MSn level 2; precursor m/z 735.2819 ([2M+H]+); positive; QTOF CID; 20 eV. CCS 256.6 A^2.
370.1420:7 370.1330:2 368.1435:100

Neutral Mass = 367.1354
Formula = C20H21N3O2S
